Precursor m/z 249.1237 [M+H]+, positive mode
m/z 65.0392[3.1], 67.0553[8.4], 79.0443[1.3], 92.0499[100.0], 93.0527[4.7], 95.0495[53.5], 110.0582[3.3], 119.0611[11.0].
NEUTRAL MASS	248.1161
FORMULA	C13H16N2O3
FRAGMENTS	119.0611 C7H7N2+; 110.0582 C6H8NO+; 95.0495 C6H7O+; 92.0499 C6H6N+; 67.0553 C5H7+
GROUPS	carboxylic acid; amide; pyridine
SMILES	Cc1cccc(C(=O)NC2CCCC2C(=O)O)n1
INSTRUMENT	Bruker timsTOF Pro 2
COLLISION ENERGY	60 eV
CCS	155.9
